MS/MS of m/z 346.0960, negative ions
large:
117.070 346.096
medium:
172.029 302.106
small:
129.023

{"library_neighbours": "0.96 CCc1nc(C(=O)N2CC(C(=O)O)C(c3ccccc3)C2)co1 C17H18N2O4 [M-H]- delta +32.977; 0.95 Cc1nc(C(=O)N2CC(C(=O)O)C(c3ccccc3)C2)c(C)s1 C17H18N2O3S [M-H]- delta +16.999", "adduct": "[M-H]-", "neutral_mass": "347.1037", "candidate_formulas": "C16H18N3O4P (-0.6 ppm), C17H18ClN3O3 (-1.1 ppm), C10H23ClN3O6P (+5.7 ppm); 79 CHNOPSFCl formulas within 10 ppm", "formula": "C17H18ClN3O3", "neutral_losses": "CO2 (carbon dioxide) to 302.106", "smiles": "Cc1c(Cl)c(C(=O)N2CC(C(=O)O)C(c3ccccc3)C2)nn1C", "name": "rac-(3R,4R)-1-(4-chloro-1,5-dimethyl-1H-pyrazole-3-carbonyl)-4-phenylpyrrolidine-3-carboxylic acid", "instrument": "Bruker timsTOF Pro 2", "collision_energy": "stepped 20/40/60 eV", "ccs": "205.7"}
